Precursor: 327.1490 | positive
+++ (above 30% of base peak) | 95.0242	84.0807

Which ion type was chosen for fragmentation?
[M+H]+
Molecular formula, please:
C14H22N4O3S
Proposed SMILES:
O=C(c1cc[nH]n1)N1CCCC(S(=O)(=O)NC2CCCC2)C1
MS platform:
Bruker timsTOF Pro 2
Collision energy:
60 eV
CCS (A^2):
173.0
